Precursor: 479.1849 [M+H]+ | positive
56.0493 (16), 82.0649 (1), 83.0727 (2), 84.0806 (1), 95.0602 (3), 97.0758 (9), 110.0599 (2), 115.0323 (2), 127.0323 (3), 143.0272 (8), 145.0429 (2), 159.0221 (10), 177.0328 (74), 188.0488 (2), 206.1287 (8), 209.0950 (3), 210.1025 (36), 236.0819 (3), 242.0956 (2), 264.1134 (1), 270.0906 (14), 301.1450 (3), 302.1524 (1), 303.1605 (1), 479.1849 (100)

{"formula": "C24H26N6O3S", "fragments": "270.0906 C11H16N3O3S+; 210.1025 C13H12N3+; 159.0221 C5H7N2O2S+; 97.0758 C5H9N2+; 56.0493 C3H6N+", "name": "N-[4-(1H-1,3-BENZODIAZOL-2-YL)PHENYL]-1-[(1-ETHYL-1H-IMIDAZOL-4-YL)SULFONYL]PIPERIDINE-3-CARBOXAMIDE", "smiles": "c1cc(-c2nc3ccccc3[nH]2)ccc1NC(=O)C1CCCN(S(=O)(=O)c2cn(CC)cn2)C1", "instrument": "Orbitrap ID-X", "collision_energy": "stepped or merged NCE 20/45/60"}
